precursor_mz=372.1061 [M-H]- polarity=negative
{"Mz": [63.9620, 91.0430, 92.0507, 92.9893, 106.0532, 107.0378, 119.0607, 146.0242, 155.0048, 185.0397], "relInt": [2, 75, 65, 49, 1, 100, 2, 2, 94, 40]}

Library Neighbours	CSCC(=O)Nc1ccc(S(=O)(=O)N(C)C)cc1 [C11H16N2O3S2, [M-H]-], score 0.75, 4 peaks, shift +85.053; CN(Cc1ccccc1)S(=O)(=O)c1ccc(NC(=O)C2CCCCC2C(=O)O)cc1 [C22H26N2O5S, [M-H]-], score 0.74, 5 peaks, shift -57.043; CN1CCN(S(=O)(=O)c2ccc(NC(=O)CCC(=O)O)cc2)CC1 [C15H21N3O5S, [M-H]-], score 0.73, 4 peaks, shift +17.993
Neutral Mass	373.1130
Candidate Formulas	C14H23Cl2F2N3O2 (-0.4 ppm), C15H23N3O4S2 (+1.0 ppm), C7H20Cl2F3N9O (+3.7 ppm), C11H16F5N7S (+6.9 ppm), C16H19F3N3O2P (-8.9 ppm); 107 CHNOPSFCl formulas within 10 ppm
Formula	C15H23N3O4S2
Smiles	CCN(CC)C(=O)CSCC(=O)Nc1ccc(S(=O)(=O)NC)cc1
Instrument	Bruker timsTOF Pro 2
Collision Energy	60 eV
Ccs	189.4
